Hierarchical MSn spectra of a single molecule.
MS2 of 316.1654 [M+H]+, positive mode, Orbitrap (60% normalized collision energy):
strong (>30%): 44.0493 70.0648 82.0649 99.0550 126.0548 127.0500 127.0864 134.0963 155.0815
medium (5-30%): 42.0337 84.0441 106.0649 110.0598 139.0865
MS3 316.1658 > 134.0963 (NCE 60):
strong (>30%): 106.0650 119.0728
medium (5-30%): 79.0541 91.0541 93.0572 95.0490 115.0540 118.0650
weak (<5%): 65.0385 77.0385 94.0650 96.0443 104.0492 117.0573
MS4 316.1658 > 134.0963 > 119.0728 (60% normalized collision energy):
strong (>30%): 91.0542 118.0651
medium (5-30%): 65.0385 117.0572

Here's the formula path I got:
C17H22N3O3+ -(C8H10N2O3)-> C9H12N+ -(CH3)-> C8H9N+
1. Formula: C17H21N3O3
2. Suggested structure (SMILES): CC1Cc2ccccc2N1C(=O)CCCN1C(=O)CN(C)C1=O
